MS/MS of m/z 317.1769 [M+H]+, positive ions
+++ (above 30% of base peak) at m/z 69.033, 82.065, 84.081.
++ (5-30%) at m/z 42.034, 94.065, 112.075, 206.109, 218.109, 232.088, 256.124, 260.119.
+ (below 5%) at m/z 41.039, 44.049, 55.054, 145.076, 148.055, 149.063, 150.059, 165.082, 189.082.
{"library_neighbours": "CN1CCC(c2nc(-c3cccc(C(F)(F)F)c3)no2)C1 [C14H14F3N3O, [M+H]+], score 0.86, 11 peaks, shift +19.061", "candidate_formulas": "C17H29FS2 (+0.5 ppm), C17H21FN4O (-1.0 ppm), C9H25FN6O3S (+1.1 ppm), C10H18F2N10 (+3.9 ppm); 14 CHNOPSFCl formulas within 5 ppm", "formula": "C17H21FN4O", "rdbe": "9", "groups": "amide; tertiary amine; benzene ring; pyrrolidine; pyrazole; aryl fluoride", "smiles": "n1(-c2ccc(NC(=O)C3CCN(C)C3)cc2F)nc(C)cc1C", "instrument": "Orbitrap ID-X", "collision_energy": "NCE 60%"}
